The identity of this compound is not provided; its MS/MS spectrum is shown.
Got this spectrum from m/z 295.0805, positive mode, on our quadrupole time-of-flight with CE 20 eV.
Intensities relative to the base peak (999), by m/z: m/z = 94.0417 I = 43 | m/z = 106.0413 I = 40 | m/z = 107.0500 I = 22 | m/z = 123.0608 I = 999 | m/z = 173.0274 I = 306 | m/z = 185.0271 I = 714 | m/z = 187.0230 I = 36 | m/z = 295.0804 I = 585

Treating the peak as [M+H]+ leaves a neutral of 295.0805 - 1.0073 = 294.0732 Da.
10 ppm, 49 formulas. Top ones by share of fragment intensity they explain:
C13H9F3N4O +1.3 ppm, 99%
C12H16F2O4S -1.7 ppm, 99%
C15H15FO3S +2.1 ppm, 99%
C10H10F4N4O2 -2.6 ppm, 99%
Fragment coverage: C15H15FO3S equals C13H9F3N4O. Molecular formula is C15H15FO3S (+2.1 ppm, RDBE 8).
Fragment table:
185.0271 C8H9O3S+, loss of C7H7F
173.0274 C7H9O3S+, loss of C8H7F
123.0608 C8H8F+, loss of C7H8O3S
106.0413 C7H6O+, loss of C8H10FO2S
94.0417 C6H6O+, loss of C9H10FO2S
The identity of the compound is Cc1ccc(F)cc1COc1ccc(S(C)(=O)=O)cc1, formula C15H15FO3S.
